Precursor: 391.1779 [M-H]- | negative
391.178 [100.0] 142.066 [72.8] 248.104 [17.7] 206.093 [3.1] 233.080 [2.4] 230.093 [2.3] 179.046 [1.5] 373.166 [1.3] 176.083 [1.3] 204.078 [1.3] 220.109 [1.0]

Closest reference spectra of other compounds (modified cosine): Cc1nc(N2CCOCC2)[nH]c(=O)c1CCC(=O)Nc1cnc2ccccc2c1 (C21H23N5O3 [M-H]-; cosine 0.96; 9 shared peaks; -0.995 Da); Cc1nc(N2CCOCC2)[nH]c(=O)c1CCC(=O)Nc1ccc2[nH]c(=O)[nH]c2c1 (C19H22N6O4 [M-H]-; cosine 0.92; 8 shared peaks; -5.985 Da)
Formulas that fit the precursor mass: C22H24N4O3 (+0.9 ppm), C11H27ClF2N8O3 (-2.8 ppm), C13H31F2N4O3PS (+7.4 ppm); 91 CHNOPSFCl formulas within 10 ppm
Formula: C22H24N4O3
Chemical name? 3-[4-methyl-2-(morpholin-4-yl)-6-oxo-1,6-dihydropyrimidin-5-yl]-N-(naphthalen-1-yl)propanamide
Q: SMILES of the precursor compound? Cc1nc(N2CCOCC2)[nH]c(=O)c1CCC(=O)Nc1cccc2ccccc12
MS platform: Bruker timsTOF Pro 2
Collision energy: stepped 20/40/60 eV
Collision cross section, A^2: 202.1
